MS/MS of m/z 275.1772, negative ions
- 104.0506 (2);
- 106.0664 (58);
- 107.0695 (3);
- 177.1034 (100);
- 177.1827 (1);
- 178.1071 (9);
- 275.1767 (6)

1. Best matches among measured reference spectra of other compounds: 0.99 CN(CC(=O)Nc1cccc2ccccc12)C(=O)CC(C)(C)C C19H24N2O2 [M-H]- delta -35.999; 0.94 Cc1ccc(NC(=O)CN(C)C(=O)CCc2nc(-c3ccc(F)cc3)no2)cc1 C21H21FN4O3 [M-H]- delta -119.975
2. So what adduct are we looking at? [M-H]-
3. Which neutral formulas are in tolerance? C16H24N2O2 (+2.5 ppm), C15H29ClO2 (-4.1 ppm), C13H28N2O2S (-9.7 ppm); 8 CHNOPSFCl formulas within 10 ppm
4. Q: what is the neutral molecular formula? C16H24N2O2
5. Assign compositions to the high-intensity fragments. 177.1034 C10H13N2O-; 106.0664 C7H8N-
6. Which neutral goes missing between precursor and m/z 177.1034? C6H10O
7. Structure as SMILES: c1cc(C)ccc1NC(=O)CN(C)C(=O)CC(C)(C)C
8. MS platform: Bruker timsTOF Pro 2
9. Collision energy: 20/40/60 eV combined
10. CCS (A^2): 174.4
